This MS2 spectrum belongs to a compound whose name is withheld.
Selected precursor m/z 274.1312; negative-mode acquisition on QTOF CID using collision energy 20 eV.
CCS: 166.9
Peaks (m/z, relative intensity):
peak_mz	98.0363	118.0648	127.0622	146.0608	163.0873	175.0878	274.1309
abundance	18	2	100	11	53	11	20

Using [M-H]-, the arithmetic 274.1312 + 1.0073 gives 275.1385 Da for M.
Formula: C13H17N5O2, +0.9 ppm, RDBE 8 (one of 12 candidates at 10 ppm).
Fragments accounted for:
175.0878 C10H11N2O-, loss of C3H5N3O
163.0873 C9H11N2O-, loss of C4H5N3O
146.0608 C9H8NO-, loss of C4H8N4O
127.0622 C4H7N4O-, loss of C9H9NO
98.0363 C3H4N3O-, loss of C10H12N2O
Candidate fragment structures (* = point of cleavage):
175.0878 *CNC(=O)NC(C)c1ccccc1
163.0873 *NC(=O)NC(C)c1ccccc1
146.0608 *C(=O)NC(C)c1ccccc1
127.0622 *NCc1n[nH]c(=O)n1C
The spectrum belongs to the C13H17N5O2 compound c1cccc(C(C)NC(=O)NCc2n[nH]c(=O)n2C)c1.
